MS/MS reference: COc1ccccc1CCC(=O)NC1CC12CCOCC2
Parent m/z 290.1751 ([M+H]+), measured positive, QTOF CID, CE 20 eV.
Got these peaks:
[
128.107 <1.00> = C7H14NO+
121.065 <0.60> = C8H9O+
163.076 <0.42> = C10H11O2+
111.081 <0.29> = C7H11O+
135.081 <0.17> = C9H11O+
290.175 <0.16> = C17H24NO3+
110.097 <0.06> = C7H12N+
260.165 <0.03> = C16H22NO2+
]
CCS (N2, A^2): 163.1
